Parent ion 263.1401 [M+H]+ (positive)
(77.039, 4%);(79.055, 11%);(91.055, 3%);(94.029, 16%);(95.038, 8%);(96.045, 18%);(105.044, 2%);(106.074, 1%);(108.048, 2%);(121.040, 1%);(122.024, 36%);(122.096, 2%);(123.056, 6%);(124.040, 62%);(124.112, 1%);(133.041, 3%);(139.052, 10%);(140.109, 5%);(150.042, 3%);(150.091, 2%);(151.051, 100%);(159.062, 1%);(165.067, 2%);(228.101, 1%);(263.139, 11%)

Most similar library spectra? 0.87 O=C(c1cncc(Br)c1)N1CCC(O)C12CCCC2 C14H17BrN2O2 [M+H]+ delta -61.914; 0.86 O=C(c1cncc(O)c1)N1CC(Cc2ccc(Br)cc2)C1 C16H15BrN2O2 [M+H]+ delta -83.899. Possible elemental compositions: C14H18N2O3 (+4.1 ppm), C12H15FN6 (-5.3 ppm), C9H19ClN6O (+7.4 ppm), C11H22N2O3S (-8.7 ppm); 13 CHNOPSFCl formulas within 10 ppm. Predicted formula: C14H18N2O3. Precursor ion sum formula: C14H19N2O3+. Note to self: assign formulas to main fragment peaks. 151.051 C7H7N2O2+, 124.040 C6H6NO2+, 122.024 C6H4NO2+, 96.045 C5H6NO+, 94.029 C5H4NO+. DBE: 7. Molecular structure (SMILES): O=C(c1cncc(O)c1)N1CCC(O)C12CCCC2. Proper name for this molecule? 1-(5-hydroxypyridine-3-carbonyl)-1-azaspiro[4.4]nonan-4-ol. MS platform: Bruker timsTOF Pro 2. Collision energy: 40 eV. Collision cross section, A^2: 167.6.
